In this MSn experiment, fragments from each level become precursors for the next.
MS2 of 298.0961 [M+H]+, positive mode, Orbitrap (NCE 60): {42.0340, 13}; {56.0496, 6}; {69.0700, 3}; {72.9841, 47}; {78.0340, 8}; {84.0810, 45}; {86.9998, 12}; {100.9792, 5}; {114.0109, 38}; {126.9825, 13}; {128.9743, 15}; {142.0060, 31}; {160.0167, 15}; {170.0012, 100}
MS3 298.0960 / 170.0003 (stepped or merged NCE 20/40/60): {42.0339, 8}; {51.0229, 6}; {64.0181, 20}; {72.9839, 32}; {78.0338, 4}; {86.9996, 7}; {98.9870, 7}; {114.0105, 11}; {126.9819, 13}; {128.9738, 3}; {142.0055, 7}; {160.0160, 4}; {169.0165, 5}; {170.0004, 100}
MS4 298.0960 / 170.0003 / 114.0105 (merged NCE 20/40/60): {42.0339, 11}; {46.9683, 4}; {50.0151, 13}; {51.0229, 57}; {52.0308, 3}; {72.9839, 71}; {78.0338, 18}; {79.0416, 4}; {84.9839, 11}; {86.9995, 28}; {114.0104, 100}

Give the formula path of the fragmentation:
C13H17ClN3O3+, minus C6H12N2O gives C7H5ClNO2+, minus C2O2 gives C5H5ClN+
Q: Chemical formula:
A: C13H16ClN3O3
Q: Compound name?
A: 5-chloro-6-methoxy-N-(2-oxoazepan-3-yl)pyridine-3-carboxamide
Q: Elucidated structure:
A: N(C(=O)c1cnc(OC)c(Cl)c1)C1CCCCNC1=O
